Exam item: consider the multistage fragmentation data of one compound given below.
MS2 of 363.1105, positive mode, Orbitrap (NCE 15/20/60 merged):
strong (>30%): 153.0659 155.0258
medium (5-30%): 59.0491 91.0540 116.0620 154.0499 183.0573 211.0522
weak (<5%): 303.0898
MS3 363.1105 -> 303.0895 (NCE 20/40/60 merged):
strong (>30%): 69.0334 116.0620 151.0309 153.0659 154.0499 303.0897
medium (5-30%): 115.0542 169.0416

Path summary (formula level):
C18H20ClN2O4+ -(C2H4O2)-> C16H16ClN2O2+
1. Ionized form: [M+H]+
2. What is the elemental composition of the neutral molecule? C18H19ClN2O4
3. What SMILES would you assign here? CCC(NC(=O)c1cc(C2CC2)on1)(C(=O)OC)c1ccc(Cl)cc1
